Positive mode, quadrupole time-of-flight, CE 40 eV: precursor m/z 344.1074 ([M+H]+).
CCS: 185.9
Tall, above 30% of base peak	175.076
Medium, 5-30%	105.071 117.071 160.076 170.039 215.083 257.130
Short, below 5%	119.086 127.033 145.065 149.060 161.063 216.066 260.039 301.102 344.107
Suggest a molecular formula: C17H17N3O3S. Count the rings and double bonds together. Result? 11. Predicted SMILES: c1(CCC)nnc(NC(=O)c2cc(=O)c3cc(C)c(C)cc3o2)s1.
